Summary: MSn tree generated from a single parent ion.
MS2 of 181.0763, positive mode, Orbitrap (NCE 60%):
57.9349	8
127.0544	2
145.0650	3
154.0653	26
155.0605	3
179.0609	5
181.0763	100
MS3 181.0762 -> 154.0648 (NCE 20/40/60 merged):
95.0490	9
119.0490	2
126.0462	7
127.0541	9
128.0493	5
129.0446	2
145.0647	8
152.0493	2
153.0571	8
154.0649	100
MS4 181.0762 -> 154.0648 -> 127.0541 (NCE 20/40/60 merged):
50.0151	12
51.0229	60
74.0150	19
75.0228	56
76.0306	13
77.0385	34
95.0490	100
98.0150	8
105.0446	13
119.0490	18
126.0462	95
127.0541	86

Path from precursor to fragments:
C12H9N2+ -(CHN)-> C11H8N+ -(CHN)-> C10H7+
{"adduct": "[M+H]+", "formula": "C12H8N2", "name": "1,10-phenanthroline", "smiles": "c1cnc2c(c1)ccc1cccnc12"}
